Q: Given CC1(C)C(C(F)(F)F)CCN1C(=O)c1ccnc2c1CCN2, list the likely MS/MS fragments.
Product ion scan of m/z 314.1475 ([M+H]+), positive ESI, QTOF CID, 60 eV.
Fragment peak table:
92.051   38
104.050   10
117.046   3
118.053   9
119.061   100
120.069   45
129.046   10
132.068   5
133.077   29
134.084   34
147.056   38
147.092   12
162.067   4
